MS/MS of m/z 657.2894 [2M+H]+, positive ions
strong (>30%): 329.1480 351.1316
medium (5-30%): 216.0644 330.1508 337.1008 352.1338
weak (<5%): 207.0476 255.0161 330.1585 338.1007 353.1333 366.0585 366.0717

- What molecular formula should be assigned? C18H20N2O4
- Precursor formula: C36H41N4O8+
- Peak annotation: 329.1480 C18H21N2O4+, 216.0644 C12H10NO3+
- Which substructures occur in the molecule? amide, alcohol, benzene ring
- Give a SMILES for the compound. CC(Oc1cccc(C(=O)NCCO)c1)C(=O)Nc1ccccc1
- MS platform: Bruker timsTOF Pro 2
- Collision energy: 20/40/60 eV combined
- CCS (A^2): 252.8
